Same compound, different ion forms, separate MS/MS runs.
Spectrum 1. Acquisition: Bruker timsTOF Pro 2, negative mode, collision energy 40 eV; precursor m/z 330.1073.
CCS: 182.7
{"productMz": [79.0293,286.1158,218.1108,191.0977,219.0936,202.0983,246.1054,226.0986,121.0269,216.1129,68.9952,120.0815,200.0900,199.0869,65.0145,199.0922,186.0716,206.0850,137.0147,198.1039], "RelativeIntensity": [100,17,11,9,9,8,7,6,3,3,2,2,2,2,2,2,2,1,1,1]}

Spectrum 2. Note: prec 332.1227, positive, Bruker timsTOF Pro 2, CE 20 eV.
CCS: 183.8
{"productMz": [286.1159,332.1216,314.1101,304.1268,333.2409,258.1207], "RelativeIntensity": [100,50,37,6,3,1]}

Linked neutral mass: 331.1146 from 330.1073 as [M-H]-; 331.1154 from 332.1227 as [M+H]+
{"formula": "C14H16F3N3O3", "fragments": "from the [M-H]- precursor, 286.1158 C13H15F3N3O-, 226.0986 C13H12N3O-, 202.0983 C11H12N3O-, 79.0293 C4H3N2-", "smiles": "C1CCCCC1C(NC(=O)c1cnc(C(=O)O)cn1)C(F)(F)F", "name": "5-[(1-cyclohexyl-2,2,2-trifluoroethyl)carbamoyl]pyrazine-2-carboxylic acid"}
